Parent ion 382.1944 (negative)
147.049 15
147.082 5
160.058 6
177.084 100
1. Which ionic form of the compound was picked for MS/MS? [M-H]-
2. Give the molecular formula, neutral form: C22H26FN3O2
3. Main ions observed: 177.084 C10H10FN2-, 160.058 C10H7FN-, 147.049 C9H6FN-
4. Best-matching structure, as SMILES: C(=O)(NCCc1c[nH]c2ccc(F)cc12)NCC(C)(CO)Cc1ccccc1
5. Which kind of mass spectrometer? Bruker timsTOF Pro 2
6. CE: 40 eV
7. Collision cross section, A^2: 189.1
